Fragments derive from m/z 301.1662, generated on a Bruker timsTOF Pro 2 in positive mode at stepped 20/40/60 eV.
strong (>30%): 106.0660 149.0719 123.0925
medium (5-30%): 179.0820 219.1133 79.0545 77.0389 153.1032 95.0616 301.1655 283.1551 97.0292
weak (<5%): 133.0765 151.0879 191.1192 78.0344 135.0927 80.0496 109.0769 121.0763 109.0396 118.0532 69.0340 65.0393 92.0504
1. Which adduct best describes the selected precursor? [M+H]+
2. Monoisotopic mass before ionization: 300.1586
3. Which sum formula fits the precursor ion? C16H21N4O2+
4. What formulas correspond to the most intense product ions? 219.1133 C12H15N2O2+, 179.0820 C9H11N2O2+, 153.1032 C8H13N2O+, 149.0719 C8H9N2O+, 123.0925 C7H11N2+, 106.0660 C7H8N+, 95.0616 C5H7N2+, 77.0389 C6H5+
5. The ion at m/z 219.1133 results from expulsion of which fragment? C4H6N2
6. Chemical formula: C16H20N4O2
7. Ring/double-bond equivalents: 9
8. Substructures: amide, pyridine, pyrazole
9. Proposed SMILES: n1(C)cc(C2OCCC2C(=O)NCc2ncccc2C)cn1
